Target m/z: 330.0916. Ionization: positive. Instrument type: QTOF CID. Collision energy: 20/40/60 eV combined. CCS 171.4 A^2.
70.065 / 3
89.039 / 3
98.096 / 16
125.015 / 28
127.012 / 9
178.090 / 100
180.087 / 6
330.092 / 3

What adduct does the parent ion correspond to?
[M+H]+
State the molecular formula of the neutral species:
C15H20ClNO3S
Functional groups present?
amide; sulfone; benzene ring; aryl chloride
SMILES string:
CN(C(=O)Cc1cccc(Cl)c1)C1CCCC1S(C)(=O)=O
